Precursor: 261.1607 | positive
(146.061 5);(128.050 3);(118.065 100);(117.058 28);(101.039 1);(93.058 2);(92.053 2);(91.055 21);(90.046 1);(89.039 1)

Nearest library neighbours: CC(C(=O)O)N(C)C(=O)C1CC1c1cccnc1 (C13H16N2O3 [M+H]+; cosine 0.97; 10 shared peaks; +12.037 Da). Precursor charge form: [M+H]+. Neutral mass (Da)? 260.1525. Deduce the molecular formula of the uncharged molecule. C15H20N2O2. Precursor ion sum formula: C15H21N2O2+. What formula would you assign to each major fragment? 118.065 C8H8N+, 117.058 C8H7N+, 91.055 C7H7+. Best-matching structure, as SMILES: n1cccc(C2CC2C(=O)NC2CC(O)C2(C)C)c1. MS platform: Bruker timsTOF Pro 2. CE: 60 eV.
